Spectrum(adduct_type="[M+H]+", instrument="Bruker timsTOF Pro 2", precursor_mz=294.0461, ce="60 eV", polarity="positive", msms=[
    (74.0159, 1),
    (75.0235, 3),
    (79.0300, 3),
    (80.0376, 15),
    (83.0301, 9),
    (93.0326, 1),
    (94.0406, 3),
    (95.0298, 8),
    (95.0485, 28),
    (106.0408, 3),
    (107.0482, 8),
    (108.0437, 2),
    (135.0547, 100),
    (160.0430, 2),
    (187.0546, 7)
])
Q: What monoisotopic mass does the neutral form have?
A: 293.0383
Q: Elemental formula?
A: C11H8FN5O2S
Q: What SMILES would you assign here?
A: n12cccnc1nc(NS(=O)(=O)c1cccc(F)c1)n2
